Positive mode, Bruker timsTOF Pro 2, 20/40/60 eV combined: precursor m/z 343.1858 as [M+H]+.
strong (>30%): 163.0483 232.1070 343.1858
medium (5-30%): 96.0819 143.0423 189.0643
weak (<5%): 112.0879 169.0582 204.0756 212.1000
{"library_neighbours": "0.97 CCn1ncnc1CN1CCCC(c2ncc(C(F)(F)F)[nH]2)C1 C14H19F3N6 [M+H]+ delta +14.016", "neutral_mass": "342.1780", "candidate_formulas": "C25H23F (+0.4 ppm), C15H21F3N6 (+1.6 ppm), C15H32FO3PS (-2.5 ppm), C15H31ClO6 (-7.0 ppm); 43 CHNOPSFCl formulas within 10 ppm", "formula": "C15H21F3N6", "precursor_ion": "C15H22F3N6+", "groups": "tertiary amine, piperidine, imidazole, trifluoromethyl", "smiles": "CCCn1ncnc1CN1CCCC(c2ncc(C(F)(F)F)[nH]2)C1", "name": "1-[(1-propyl-1H-1,2,4-triazol-5-yl)methyl]-3-[5-(trifluoromethyl)-1H-imidazol-2-yl]piperidine"}
